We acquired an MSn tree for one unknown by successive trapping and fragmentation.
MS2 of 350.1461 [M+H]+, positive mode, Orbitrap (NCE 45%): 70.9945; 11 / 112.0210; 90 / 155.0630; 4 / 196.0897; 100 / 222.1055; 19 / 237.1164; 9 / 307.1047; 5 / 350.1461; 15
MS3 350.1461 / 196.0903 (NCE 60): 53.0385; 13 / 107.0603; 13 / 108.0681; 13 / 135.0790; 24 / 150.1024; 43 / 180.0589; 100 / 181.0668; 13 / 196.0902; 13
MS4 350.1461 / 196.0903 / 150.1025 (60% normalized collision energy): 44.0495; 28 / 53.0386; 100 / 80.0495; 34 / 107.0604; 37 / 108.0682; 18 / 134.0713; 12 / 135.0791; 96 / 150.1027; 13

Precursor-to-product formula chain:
C16H24N5S2+, minus C7H10N2S gives C9H14N3S+, minus CH2S gives C8H12N3+
- What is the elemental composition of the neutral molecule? C16H23N5S2
- Connectivity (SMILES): CCc1cc(N2CCN(Cc3csc(C)n3)CC2)nc(SC)n1
